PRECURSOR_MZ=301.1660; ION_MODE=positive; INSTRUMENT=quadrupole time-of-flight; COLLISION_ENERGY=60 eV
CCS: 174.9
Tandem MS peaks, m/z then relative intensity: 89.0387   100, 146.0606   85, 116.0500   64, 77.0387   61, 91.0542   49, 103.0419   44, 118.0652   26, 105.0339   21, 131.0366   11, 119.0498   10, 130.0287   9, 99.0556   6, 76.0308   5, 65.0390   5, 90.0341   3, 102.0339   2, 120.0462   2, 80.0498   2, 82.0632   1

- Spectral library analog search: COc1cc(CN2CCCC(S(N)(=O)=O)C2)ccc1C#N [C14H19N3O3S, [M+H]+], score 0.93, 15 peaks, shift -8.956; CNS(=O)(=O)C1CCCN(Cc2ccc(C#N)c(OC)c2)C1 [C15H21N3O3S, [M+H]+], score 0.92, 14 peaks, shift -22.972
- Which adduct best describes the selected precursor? [M+H]+
- Anyone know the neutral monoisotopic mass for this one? 300.1586
- Formula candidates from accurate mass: C16H20N4O2 (+0.3 ppm), C15H25ClN2O2 (-5.8 ppm), C8H25ClN8S (-8.1 ppm), C16H25FO2S (+9.3 ppm); 28 CHNOPSFCl formulas within 10 ppm
- Write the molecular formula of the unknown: C16H20N4O2
- What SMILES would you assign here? COc1cc(CN2CCC3C(C2)NC(=O)N3C)ccc1C#N
- So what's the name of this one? 4-{[(3aR,7aS)-1-methyl-2-oxo-octahydro-1H-imidazo[4,5-c]pyridin-5-yl]methyl}-2-methoxybenzonitrile
